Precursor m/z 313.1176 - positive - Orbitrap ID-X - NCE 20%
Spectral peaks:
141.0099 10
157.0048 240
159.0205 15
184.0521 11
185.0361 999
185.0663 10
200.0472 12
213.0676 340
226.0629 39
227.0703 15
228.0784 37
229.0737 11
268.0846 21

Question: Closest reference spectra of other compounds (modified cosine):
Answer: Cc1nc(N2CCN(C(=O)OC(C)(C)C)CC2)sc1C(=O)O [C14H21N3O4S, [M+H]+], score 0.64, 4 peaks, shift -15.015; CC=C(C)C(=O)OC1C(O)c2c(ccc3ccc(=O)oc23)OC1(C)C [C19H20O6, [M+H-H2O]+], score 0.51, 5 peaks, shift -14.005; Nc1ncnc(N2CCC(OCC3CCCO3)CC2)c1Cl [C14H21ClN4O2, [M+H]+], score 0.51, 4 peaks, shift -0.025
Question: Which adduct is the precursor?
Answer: [M+H]+
Question: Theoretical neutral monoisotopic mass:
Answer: 312.1102
Question: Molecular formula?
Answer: C12H17ClN6O2
Question: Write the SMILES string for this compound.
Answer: CCOc1cc(CNn2nnnc2N)cc(Cl)c1OCC
